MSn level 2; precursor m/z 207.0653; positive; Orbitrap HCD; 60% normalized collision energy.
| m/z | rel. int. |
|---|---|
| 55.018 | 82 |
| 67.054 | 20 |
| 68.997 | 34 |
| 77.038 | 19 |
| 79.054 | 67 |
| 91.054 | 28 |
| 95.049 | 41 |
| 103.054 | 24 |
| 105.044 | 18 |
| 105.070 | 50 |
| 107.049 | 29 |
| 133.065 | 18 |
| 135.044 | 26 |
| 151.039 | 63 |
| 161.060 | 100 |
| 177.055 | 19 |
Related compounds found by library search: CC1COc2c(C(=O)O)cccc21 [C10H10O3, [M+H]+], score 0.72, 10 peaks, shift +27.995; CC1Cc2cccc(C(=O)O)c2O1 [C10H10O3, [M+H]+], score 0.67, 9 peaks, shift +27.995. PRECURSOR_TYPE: [M+H]+. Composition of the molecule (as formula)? C11H10O4. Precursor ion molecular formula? C11H11O4+. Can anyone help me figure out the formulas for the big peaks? 177.055 C10H9O3+; 161.060 C10H9O2+; 135.044 C8H7O2+. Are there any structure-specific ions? 77.038 = phenyl. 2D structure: Cc1cc(O)cc2c(=O)oc(CO)cc12.
